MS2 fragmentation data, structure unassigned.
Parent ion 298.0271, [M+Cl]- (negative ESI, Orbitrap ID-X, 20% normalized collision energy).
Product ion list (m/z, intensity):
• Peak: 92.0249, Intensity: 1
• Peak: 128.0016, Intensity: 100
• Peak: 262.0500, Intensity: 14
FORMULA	C11H10ClN5O
SMILES	Cc1ccc(NC(=O)Nc2cncc(Cl)n2)cn1
